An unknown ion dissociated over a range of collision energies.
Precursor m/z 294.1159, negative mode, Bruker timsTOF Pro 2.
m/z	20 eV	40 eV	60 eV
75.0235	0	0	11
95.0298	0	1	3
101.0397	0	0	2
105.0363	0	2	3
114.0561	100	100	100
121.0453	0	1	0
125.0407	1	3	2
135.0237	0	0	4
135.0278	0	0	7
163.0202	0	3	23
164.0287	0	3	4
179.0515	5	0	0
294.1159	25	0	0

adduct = [M-H]-
fragments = 163.0202 C9H4FO2-; 114.0561 C5H8NO2-; 75.0235 C6H3-
formula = C15H18FNO4
smiles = c1ccc(CCC(=O)N2CCCC2C(=O)O)c(F)c1OC
